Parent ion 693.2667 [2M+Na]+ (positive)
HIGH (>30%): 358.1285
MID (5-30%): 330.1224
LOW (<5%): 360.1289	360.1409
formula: C18H17N5O2
precursor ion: C36H34N10NaO4+
smiles: CC(C(=O)N1CCOc2ccccc21)n1nnc(-c2ccccc2)n1
name: 1-(3,4-dihydro-2H-1,4-benzoxazin-4-yl)-2-(5-phenyl-2H-1,2,3,4-tetrazol-2-yl)propan-1-one
instrument: Bruker timsTOF Pro 2
collision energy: 20 eV
ccs: 252.1
